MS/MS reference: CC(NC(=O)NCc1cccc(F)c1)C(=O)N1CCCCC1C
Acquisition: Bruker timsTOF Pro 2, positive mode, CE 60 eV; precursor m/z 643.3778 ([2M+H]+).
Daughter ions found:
m/z (Th), Abund, annotation
100.1114, 100, C6H14N+
115.0512, 5, C4H7N2O2+
115.0544, 7, 
127.0546, 4, 
171.1514, 37, 
171.1549, 12, 
197.1283, 42, C10H17N2O2+
223.0866, 8, 
Ion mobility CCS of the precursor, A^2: 245.7
